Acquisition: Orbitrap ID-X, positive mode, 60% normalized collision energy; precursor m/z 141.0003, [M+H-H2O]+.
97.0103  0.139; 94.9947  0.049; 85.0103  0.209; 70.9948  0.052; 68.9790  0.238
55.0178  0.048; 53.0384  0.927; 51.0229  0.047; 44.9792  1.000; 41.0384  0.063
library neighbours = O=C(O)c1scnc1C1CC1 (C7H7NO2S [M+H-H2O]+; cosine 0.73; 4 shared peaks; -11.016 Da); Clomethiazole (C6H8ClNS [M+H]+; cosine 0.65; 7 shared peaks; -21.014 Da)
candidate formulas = C4H8F2S2 (+0.3 ppm), C6H6O3S (-1.1 ppm)
formula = C6H6O3S
rdbe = 4
